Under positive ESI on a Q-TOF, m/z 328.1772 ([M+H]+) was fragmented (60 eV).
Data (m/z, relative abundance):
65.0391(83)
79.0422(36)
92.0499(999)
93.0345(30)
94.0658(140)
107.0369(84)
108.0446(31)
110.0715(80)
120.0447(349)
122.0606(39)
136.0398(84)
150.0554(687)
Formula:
C17H21N5O2
Candidate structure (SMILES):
COc1nc(C)ccc1C(=O)N1CCC(Nc2cccnn2)CC1
